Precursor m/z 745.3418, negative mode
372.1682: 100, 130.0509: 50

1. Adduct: [2M-H]-
2. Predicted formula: C18H23N5O4
3. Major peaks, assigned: 372.1682 C18H22N5O4-; 130.0509 C5H8NO3-
4. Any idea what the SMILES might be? Cc1cc(C)nc(-n2nc(C)c(CC(=O)N3CCOC(C(=O)O)C3)c2C)n1
5. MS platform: Bruker timsTOF Pro 2
6. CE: 40 eV
7. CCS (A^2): 255.8
